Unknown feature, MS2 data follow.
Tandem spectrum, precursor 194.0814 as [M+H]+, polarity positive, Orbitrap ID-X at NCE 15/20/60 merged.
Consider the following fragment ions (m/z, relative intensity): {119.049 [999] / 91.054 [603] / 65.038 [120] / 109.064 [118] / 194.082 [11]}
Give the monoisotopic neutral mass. 193.0739
Precursor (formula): C10H12NO3+
Main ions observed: 119.049 C8H7O+; 91.054 C7H7+
Annotation, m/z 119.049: C8H7O+
Parent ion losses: C2H5NO2 (glycine) to 119.049
Neutral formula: C10H11NO3
What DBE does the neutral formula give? 6
Class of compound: Carboxylic acids and derivatives
Detected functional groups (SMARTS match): carboxylic acid; amide; benzene ring
Q: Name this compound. 4-Methylhippuric acid
Structure, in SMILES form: Cc1ccc(C(=O)NCC(=O)O)cc1
